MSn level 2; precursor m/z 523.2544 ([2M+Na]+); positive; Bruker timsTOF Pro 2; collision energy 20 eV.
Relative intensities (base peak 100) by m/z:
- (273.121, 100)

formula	C13H18N2O3
precursor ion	C26H36N4NaO6+
fragments	273.121 C13H18N2NaO3+
